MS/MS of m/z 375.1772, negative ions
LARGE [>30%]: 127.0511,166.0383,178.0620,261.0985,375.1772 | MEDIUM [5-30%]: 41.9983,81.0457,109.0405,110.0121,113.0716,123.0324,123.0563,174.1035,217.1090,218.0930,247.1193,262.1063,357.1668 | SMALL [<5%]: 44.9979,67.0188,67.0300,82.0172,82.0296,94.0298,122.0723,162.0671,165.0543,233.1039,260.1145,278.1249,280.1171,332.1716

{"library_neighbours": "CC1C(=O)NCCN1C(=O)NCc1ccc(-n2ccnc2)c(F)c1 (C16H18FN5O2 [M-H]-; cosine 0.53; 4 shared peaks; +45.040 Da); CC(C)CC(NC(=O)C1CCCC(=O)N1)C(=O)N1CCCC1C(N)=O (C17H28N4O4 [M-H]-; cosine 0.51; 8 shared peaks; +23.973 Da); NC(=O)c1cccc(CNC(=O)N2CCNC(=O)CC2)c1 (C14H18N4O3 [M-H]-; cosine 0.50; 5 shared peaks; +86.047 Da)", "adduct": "[M-H]-", "formula": "C17H24N6O4", "fragments": "261.0985 C12H13N4O3-; 178.0620 C8H8N3O2-; 166.0383 C7H6N2O3-; 127.0511 C5H7N2O2-; 109.0405 C5H5N2O-", "diagnostic_ions": "41.9983 = cyanate", "smiles": "Cn1cncc1CC(NC(=O)C1CCC(=O)N1)C(=O)N1CCCC1C(N)=O", "name": "L-Prolinamide,5-oxo-L-prolyl-3-methyl-L-histidyl-", "instrument": "Orbitrap ID-X, MSn scans merged into one pseudo-MS2", "collision_energy": "stepped or merged NCE 20/30/40/60"}
